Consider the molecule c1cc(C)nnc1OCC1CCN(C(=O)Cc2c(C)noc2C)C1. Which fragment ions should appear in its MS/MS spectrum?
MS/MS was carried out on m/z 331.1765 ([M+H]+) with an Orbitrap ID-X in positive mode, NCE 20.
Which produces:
84.0805,74 C5H10N+;
110.0598,4 C6H8NO+;
111.0550,4 C5H7N2O+;
120.0440,4 C7H6NO+;
138.0547,5 C7H8NO2+;
176.1181,7 C10H14N3+;
194.1286,28 C10H16N3O+;
221.1285,83 C12H17N2O2+;
331.1754,100 C17H23N4O3+
